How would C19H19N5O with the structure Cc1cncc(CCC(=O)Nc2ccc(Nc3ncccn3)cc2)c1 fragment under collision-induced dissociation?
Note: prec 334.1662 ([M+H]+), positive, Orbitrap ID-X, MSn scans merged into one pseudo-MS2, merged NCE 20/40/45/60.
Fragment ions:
[106.0651:12] C7H8N+
[107.0729:16] C7H9N+
[108.0681:17] C6H8N2+
[120.0808:41] C8H10N+
[148.0756:66] C9H10NO+
[185.0823:10] C10H9N4+
[187.0978:51] C10H11N4+
[334.1661:100] C19H20N5O+
